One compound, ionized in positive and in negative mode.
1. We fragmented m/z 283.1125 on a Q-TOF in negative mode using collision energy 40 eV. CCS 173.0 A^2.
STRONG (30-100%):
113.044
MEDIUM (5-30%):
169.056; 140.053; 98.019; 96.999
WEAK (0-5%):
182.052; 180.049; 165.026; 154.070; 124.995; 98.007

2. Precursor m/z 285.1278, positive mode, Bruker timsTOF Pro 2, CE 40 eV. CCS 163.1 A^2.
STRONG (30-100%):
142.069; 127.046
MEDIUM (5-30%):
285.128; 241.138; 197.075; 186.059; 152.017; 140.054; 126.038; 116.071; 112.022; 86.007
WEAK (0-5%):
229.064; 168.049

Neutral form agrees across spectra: 284.1198 from 283.1125 as [M-H]-, 284.1205 from 285.1278 as [M+H]+.
formula	C13H20N2O3S
fragments	from the [M+H]+ precursor, 197.075 C9H13N2OS+; 142.069 C7H12NS+; 127.046 C6H9NS+; 126.038 C6H8NS+; 116.071 C5H10NO2+
smiles	O=C(O)CN(CCC)C(=O)c1scnc1C(C)(C)C
